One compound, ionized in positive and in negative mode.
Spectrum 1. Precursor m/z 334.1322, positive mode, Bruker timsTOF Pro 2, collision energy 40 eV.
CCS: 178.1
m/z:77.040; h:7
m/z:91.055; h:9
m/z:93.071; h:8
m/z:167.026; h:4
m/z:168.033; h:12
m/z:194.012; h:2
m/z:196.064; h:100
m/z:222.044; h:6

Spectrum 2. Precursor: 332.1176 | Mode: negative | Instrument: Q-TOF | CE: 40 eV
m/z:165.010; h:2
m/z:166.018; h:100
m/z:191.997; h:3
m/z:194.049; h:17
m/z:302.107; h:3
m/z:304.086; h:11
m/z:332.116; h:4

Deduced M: 333.1249 from 334.1322 as [M+H]+, 333.1249 from 332.1176 as [M-H]-.
Formula: C17H20ClN3O2
Fragments: from the [M-H]- precursor, 304.086 C15H15ClN3O2-, 302.107 C16H17ClN3O-, 194.049 C9H9ClN3-, 166.018 C7H5ClN3-
Smiles: CCn1c(NC(=O)C2CC23CCOCC3)nc2cc(Cl)ccc21
Name: N-(5-chloro-1-ethyl-1H-1,3-benzodiazol-2-yl)-6-oxaspiro[2.5]octane-1-carboxamide
